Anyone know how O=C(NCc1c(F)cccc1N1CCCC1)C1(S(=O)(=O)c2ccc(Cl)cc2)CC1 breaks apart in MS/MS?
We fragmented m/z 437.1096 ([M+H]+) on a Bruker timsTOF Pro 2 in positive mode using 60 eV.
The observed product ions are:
178.103 100 (C11H13FN+)
136.056 37 (C8H7FN+)
138.995 29
109.045 19 (C7H6F+)
176.088 8 (C11H11FN+)
111.000 6
116.059 6
